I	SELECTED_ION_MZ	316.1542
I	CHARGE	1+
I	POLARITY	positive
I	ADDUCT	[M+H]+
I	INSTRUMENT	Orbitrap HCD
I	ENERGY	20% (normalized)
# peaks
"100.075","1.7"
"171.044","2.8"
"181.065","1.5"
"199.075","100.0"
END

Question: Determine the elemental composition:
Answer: C18H21NO4
Question: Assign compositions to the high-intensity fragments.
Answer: 199.075 C13H11O2+
Question: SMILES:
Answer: CCOc1ccc2ccccc2c1C(=O)N1CC(O)CC(O)C1
